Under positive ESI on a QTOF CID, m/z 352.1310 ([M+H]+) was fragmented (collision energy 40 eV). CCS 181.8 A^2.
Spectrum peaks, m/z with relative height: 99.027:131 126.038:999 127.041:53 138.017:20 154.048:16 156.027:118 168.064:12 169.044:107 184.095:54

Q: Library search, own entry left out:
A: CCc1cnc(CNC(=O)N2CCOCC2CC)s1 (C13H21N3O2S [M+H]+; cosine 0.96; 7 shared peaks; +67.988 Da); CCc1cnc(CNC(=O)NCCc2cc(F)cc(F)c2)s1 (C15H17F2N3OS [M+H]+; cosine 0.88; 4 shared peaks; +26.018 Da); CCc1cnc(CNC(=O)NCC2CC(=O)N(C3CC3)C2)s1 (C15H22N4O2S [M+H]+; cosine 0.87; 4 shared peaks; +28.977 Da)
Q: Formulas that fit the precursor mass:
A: C16H24ClF2NOS (+0.6 ppm), C14H20F3N3O2S (+2.5 ppm), C12H23ClN5O3P (+2.9 ppm), C24H17NO2 (-6.3 ppm), C11H24F3N3O2S2 (-7.1 ppm); 78 CHNOPSFCl formulas within 10 ppm
Q: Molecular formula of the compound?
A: C14H20F3N3O2S
Q: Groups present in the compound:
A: urea, morpholine, thiazole, trifluoromethyl
Q: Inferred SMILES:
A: CCc1cnc(CNC(=O)N2CC(C(F)(F)F)OC(C)(C)C2)s1
Q: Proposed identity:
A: N-[(5-ethyl-1,3-thiazol-2-yl)methyl]-2,2-dimethyl-6-(trifluoromethyl)morpholine-4-carboxamide
